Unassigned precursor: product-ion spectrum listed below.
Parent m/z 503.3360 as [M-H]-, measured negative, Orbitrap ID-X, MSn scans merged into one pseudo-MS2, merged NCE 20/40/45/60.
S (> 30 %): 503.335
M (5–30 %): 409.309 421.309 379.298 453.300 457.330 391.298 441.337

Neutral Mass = 504.3451
Precursor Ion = C30H47O6-
Fragments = 421.309 C29H41O2-; 409.309 C28H41O2-; 379.298 C27H39O-
Formula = C30H48O6
Rdbe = 7
Class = Triterpenoids
Np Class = Terpenoids > Triterpenoids
Groups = carboxylic acid, alcohol
Smiles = CC1(C)CCC2(C(=O)O)CCC3(C)C(=CCC4C5(C)CC(O)C(O)C(C)(CO)C5CCC43C)C2C1O
Name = arjungenin
